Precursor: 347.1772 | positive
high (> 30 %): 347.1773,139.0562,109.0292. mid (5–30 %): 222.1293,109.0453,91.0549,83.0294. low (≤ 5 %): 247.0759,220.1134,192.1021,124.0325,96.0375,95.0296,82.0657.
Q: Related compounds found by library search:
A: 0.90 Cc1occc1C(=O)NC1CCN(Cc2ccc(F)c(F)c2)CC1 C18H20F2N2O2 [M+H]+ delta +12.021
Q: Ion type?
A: [M+H]+
Q: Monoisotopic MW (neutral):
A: 346.1693
Q: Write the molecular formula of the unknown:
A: C19H23FN2O3
Q: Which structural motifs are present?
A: amide, methoxy, tertiary amine, benzene ring, piperidine, furan, aryl fluoride
Q: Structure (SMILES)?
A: COc1cc(F)cc(CN2CCC(NC(=O)c3ccoc3C)CC2)c1
Q: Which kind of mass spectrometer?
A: Bruker timsTOF Pro 2
Q: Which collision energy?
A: stepped 20/40/60 eV
Q: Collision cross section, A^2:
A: 181.7
